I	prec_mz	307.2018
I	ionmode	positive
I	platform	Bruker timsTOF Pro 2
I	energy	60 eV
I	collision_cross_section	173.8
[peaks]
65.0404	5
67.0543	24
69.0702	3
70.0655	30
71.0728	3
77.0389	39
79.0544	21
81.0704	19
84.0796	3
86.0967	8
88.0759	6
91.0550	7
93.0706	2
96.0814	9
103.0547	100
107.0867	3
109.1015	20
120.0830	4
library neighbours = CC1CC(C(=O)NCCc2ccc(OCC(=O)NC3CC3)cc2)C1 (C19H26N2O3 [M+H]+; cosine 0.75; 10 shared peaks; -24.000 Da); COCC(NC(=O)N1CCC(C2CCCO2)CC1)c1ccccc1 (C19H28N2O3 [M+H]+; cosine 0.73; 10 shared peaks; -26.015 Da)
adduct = [M+H]+
formula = C17H26N2O3
precursor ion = C17H27N2O3+
diagnostic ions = 91.0550 = benzyl/tropylium, 77.0389 = phenyl
smiles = CC1(C)CC(NC(=O)NC(CO)c2ccccc2)C(C)(C)O1
name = 1-(2-hydroxy-1-phenylethyl)-3-(2,2,5,5-tetramethyloxolan-3-yl)urea
